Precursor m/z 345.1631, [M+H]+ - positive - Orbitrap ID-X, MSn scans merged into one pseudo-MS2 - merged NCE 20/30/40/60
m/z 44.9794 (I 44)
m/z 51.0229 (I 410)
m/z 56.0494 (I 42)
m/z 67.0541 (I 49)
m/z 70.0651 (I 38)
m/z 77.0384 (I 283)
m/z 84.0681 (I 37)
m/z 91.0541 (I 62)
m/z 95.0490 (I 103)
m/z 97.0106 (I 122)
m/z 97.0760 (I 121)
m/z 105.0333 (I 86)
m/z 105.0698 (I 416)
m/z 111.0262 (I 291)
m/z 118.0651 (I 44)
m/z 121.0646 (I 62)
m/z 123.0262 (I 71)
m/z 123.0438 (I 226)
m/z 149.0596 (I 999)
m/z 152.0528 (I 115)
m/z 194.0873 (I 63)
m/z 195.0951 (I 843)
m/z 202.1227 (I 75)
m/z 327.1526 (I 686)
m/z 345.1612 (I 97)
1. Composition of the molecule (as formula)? C19H24N2O2S
2. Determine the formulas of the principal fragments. 327.1526 C19H23N2OS+; 195.0951 C10H15N2S+; 105.0698 C8H9+
3. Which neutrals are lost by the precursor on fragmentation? H2O (water) to 327.1526
4. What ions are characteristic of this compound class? 77.0384 = phenyl
5. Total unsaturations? 9
6. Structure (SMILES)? Cc1cccc(CC(=O)N2CCN(CC(O)c3cccs3)CC2)c1
